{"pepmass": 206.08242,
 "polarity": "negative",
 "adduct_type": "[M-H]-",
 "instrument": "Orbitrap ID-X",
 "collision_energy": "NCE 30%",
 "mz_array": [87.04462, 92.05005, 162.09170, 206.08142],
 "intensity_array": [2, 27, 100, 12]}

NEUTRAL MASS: 207.0895
PRECURSOR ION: C11H12NO3-
FRAGMENTS: 162.09170 C10H12NO-; 92.05005 C6H6N-
FORMULA: C11H13NO3
GROUPS: carboxylic acid; amide; benzene ring
SMILES: O=C(Nc1ccc(C(=O)O)cc1)C(C)C
NAME: 4-(isobutyrylamino)benzoic acid
